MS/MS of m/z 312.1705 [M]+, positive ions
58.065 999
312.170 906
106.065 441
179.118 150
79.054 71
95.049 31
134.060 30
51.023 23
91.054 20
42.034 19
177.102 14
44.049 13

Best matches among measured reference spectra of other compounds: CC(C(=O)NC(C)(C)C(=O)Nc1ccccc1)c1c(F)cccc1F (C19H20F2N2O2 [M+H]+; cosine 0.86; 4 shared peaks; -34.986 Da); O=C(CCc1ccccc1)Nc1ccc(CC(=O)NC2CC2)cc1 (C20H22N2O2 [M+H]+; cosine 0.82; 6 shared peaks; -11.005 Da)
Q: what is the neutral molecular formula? C18H22N3O2+
Annotated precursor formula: C18H22N3O2+
Assign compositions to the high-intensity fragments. 179.118 C10H15N2O+, 134.060 C8H8NO+, 106.065 C7H8N+, 79.054 C6H7+, 58.065 C3H8N+
Loss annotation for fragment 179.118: C8H7NO
Q: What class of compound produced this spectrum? Organic acids and derivatives > Carboxylic acids and derivatives > Amino acids, peptides, and analogues
Annotation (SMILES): C[N+](C)(CC(=O)Nc1ccccc1)CC(=O)Nc1ccccc1
Title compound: Carcainium
MS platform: Orbitrap ID-X, MSn scans merged into one pseudo-MS2
Energy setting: stepped or merged NCE 20/40/45/60
